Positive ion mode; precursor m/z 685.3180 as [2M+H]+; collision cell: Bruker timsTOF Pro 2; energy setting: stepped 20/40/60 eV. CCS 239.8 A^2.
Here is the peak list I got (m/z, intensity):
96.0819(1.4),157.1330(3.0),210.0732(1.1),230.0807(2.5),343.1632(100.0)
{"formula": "C17H21F3N2O2", "fragments": "343.1632 C17H22F3N2O2+, 157.1330 C8H17N2O+", "groups": "amide; tertiary amine; benzene ring; piperidine; morpholine; trifluoromethyl", "smiles": "CN1CCC2OCCN(C(=O)Cc3ccccc3C(F)(F)F)C2C1", "name": "1-{6-methyl-octahydro-2H-pyrido[4,3-b][1,4]oxazin-4-yl}-2-[2-(trifluoromethyl)phenyl]ethan-1-one"}
